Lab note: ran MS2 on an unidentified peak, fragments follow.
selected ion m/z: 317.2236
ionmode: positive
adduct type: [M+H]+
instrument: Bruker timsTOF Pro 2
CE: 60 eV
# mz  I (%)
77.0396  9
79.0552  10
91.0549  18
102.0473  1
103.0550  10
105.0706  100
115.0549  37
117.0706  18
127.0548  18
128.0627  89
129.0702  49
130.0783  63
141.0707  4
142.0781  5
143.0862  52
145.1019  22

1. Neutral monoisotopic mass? 316.2151
2. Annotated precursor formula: C19H29N2O2+
3. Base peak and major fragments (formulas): 130.0783 C10H10+; 128.0627 C10H8+; 105.0706 C8H9+
4. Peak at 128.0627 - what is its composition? C10H8+
5. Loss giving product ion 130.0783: C9H19N2O2
6. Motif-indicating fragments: 91.0549 = benzyl/tropylium
7. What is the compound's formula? C19H28N2O2
8. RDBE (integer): 7
9. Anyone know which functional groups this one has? urea, benzene ring
10. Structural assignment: Cc1ccc(CC2CN(C(=O)NCC3CC(C)OC3C)C2)cc1
11. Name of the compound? N-[(2,5-dimethyloxolan-3-yl)methyl]-3-[(4-methylphenyl)methyl]azetidine-1-carboxamide
